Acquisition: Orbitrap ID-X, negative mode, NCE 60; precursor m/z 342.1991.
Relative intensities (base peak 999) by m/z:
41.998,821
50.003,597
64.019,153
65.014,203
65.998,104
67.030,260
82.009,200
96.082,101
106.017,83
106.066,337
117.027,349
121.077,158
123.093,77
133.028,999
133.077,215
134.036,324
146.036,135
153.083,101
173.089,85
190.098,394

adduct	[M-H]-
formula	C17H27F2N3O2
precursor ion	C17H26F2N3O2-
smiles	CC(C)Cn1ncc(C(=O)NCC2(O)CCCCCC2)c1C(F)F
